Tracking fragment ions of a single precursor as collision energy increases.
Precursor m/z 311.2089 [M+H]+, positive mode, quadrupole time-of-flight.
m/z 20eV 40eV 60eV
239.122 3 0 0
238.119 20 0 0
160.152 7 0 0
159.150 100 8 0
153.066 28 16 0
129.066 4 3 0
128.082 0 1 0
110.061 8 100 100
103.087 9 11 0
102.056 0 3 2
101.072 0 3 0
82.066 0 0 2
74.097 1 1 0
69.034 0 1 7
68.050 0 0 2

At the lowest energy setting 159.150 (C8H19N2O+) is the base peak; at the highest, 110.061 (C6H8NO+) is.
{"formula": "C15H26N4O3", "smiles": "CCN(CC(=O)NC(C)(C)C)C(=O)NCc1nc(C)c(C)o1"}
